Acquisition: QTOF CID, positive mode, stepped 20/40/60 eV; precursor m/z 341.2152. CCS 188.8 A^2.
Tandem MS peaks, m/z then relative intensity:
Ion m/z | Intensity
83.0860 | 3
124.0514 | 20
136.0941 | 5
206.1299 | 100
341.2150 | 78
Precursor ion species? [M+H]+
Which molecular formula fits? C17H26F2N4O
Resolved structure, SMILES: n1c(C2CCCCC2)c(NC(=O)N2CCC(C(F)F)CC2)cn1C
